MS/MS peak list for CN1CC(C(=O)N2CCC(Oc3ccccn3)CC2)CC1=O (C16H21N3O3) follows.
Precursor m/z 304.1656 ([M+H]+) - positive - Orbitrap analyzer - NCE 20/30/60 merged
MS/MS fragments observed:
41.0384 2
44.0493 10
55.0539 2
56.0492 4
58.0648 5
84.0804 41
96.0441 22
98.0597 10
138.0910 3
166.0861 13
209.1284 100
304.1648 24
